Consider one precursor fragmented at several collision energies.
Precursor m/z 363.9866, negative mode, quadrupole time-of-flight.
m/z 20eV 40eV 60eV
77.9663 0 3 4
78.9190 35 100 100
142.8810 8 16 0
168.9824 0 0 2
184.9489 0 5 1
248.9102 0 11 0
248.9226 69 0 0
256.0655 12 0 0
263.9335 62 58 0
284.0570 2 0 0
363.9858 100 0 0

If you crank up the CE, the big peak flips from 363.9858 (C12H15BrNO5S-) to 78.9190 (Br-).
Q: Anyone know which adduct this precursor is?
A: [M-H]-
Q: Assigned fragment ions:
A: 263.9335 C7H7BrNO3S-; 256.0655 C11H14NO4S-; 248.9226 C7H6BrO3S-; 248.9102 C6H4BrNO3S-; 78.9190 Br-
Q: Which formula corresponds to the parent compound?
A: C12H16BrNO5S
Q: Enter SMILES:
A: COc1ccc(S(=O)(=O)NC(C(=O)O)C(C)C)c(Br)c1
